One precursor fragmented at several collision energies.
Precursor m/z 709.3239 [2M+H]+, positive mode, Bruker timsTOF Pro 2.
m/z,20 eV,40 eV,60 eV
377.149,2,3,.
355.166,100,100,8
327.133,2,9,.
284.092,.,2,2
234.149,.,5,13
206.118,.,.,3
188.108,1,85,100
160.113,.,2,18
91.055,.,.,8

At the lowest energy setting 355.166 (C20H23N2O4+) is the base peak; at the highest, 188.108 (C12H14NO+) is.
1. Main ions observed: 355.166 C20H23N2O4+, 188.108 C12H14NO+, 160.113 C11H14N+
2. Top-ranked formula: C20H22N2O4
3. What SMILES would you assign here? CCOc1ncccc1C(=O)OCc1ccc(C(=O)N2CCCC2)cc1
